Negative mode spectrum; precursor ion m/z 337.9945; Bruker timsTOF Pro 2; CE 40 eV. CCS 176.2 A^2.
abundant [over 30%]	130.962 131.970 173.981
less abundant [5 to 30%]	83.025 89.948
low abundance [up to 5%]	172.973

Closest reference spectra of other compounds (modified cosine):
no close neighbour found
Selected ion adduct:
[M-H]-
Calculate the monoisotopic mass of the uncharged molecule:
339.0015
Formulas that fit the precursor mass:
C12H16Cl2NO2PS (+0.4 ppm), C12H10ClN5OS2 (+0.7 ppm), C10H12ClFN3O3PS (+2.4 ppm), C9H3ClFN9O3 (-4.0 ppm); 102 CHNOPSFCl formulas within 10 ppm
Predicted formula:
C12H10ClN5OS2
Exercise: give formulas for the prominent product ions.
173.981 C4H4N3OS2-; 131.970 C2H2N3S2-
What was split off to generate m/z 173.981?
C8H5ClN2
Structural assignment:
CC(=O)Nc1nnc(SCc2nc3cc(Cl)ccc3[nH]2)s1
